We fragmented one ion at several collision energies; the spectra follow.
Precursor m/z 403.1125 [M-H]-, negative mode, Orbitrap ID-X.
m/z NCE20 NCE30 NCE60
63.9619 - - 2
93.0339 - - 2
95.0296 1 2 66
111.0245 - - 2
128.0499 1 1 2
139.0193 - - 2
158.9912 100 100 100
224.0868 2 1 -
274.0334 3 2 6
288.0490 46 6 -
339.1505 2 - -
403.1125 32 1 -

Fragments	95.0296 C6H4F-
Formula	C20H21FN2O4S
Smiles	COCCCNC(=O)Cn1cc(S(=O)(=O)c2ccc(F)cc2)c2ccccc21
